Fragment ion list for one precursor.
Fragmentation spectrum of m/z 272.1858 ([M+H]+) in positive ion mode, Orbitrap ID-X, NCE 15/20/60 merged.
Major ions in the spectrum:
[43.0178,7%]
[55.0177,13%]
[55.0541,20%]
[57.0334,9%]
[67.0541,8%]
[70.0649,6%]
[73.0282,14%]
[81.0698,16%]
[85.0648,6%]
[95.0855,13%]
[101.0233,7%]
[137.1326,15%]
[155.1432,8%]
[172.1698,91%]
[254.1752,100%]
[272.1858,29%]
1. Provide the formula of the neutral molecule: C14H25NO4
2. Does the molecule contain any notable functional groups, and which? carboxylic acid; amide; ketone
3. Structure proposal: CCCCCCCC(=O)C(C)NC(=O)CCC(=O)O
